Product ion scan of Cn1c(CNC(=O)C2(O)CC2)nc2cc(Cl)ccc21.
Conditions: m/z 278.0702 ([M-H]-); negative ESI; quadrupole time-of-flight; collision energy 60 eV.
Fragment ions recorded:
- > 30 %: 115.0301,129.0455,135.9958,151.0068,165.0233
- 5–30 %: 110.9992,114.0230,140.0258,164.0154,176.0038,177.0221,178.0142
Ion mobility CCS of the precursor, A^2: 164.2
